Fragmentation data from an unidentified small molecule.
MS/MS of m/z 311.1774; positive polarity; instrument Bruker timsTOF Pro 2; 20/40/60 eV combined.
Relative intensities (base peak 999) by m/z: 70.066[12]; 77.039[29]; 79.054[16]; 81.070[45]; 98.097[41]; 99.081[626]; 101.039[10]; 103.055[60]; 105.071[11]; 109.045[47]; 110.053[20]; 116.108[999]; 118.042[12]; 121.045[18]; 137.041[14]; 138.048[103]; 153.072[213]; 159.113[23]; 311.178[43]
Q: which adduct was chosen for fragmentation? [M+H]+
Deduce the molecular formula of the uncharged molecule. C16H23FN2O3
Anyone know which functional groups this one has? methoxy, urea, benzene ring, aryl fluoride
What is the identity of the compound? 1-[1-(4-fluoro-3-methoxyphenyl)ethyl]-3-[1-(oxolan-2-yl)ethyl]urea
Structure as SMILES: c1cc(C(C)NC(=O)NC(C)C2CCCO2)cc(OC)c1F
